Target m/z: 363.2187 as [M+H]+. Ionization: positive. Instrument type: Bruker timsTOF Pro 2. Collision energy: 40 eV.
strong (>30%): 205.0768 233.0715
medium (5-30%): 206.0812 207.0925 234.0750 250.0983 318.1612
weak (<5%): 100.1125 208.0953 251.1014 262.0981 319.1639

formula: C22H26N4O
name: N-[2-(dimethylamino)-3-methylbutyl]-2-(pyridin-4-yl)quinoline-4-carboxamide
smiles: c1(C(=O)NCC(C(C)C)N(C)C)cc(-c2ccncc2)nc2ccccc12
